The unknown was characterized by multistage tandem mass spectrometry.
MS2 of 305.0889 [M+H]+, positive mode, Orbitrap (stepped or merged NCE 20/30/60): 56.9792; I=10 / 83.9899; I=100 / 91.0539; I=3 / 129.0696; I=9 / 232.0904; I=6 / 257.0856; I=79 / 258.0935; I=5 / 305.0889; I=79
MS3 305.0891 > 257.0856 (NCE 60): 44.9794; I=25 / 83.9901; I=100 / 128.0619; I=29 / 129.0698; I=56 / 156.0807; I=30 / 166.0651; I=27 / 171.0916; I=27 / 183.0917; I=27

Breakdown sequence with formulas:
C14H17N4S2+ -(CH4S)-> C13H13N4S+
formula	C14H16N4S2
smiles	CSCc1nnc2sc(CCCc3ccccc3)nn12
